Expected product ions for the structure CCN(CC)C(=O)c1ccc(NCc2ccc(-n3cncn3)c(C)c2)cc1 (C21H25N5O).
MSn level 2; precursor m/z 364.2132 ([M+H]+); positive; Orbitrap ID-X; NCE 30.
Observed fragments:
100.075	6	C5H10NO+
172.087	8	C10H10N3+
231.113	5
291.124	100	C17H15N4O+
